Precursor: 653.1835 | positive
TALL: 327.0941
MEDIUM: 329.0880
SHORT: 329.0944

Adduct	[2M+H]+
Formula	C13H18N4O2S2
Instrument	Bruker timsTOF Pro 2
Collision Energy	20 eV
Ccs	249.4
